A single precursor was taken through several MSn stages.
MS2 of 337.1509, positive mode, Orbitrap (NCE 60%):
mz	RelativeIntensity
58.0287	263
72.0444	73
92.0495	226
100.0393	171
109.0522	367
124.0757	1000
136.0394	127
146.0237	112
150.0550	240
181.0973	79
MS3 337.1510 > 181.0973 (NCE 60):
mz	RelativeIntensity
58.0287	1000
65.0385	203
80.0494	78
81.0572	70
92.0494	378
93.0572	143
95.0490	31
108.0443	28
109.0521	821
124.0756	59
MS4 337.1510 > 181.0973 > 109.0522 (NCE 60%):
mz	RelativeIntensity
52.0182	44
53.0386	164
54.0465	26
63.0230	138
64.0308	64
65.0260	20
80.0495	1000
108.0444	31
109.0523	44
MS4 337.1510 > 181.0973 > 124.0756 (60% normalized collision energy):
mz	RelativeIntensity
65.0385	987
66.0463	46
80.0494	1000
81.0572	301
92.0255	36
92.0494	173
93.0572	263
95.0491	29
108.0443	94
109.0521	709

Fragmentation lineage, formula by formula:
C15H21N4O5+ -(C6H8N2O3)-> C9H13N2O2+ -(C2H3NO)-> C7H10NO+
Q: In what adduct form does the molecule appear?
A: [M+H]+
Q: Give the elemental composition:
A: C15H20N4O5
Q: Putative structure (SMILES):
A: CNC(=O)c1ccc(OC)c(NC(=O)CNC(=O)CNC(C)=O)c1
